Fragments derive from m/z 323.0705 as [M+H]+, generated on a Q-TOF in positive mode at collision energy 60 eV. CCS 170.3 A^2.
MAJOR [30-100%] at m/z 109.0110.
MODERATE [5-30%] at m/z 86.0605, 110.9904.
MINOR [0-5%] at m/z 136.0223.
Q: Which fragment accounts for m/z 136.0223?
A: C7H6NS+
Q: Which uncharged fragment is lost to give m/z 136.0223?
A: C7H9NO5
Q: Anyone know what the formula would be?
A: C14H14N2O5S
Q: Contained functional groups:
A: carboxylic acid; amide; morpholine; thiophene
Q: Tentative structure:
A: O=C(O)C1COCCN1C(=O)Cc1coc(-c2cccs2)n1
Q: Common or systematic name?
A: 4-{2-[2-(thiophen-2-yl)-1,3-oxazol-4-yl]acetyl}morpholine-3-carboxylic acid
